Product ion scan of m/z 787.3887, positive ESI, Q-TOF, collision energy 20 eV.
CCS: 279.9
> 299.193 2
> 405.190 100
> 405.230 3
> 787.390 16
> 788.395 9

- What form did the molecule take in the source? [2M+Na]+
- Formula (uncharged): C21H26N4O3
